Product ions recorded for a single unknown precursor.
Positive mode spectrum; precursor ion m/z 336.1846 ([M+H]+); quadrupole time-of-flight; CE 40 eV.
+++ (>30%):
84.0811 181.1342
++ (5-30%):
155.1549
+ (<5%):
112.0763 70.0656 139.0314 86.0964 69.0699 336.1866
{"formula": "C18H26ClN3O", "smiles": "O=C(NCCc1cccc(Cl)c1)N1CCC(CN2CCCC2)C1"}
